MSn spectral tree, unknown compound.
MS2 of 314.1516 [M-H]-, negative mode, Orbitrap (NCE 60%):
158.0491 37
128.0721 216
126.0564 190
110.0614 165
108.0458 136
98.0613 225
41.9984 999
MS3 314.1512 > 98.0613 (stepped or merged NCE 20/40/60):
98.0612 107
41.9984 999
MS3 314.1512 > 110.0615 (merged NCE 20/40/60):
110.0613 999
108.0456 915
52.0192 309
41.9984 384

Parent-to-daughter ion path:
C17H20N3O3- -(C12H12N2O2)-> C5H8NO-
C17H20N3O3- -(C11H12N2O2)-> C6H8NO-
{"formula": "C17H21N3O3", "smiles": "COc1ccc2ccc(NCC3(C(N)=O)CCOCC3)nc2c1"}
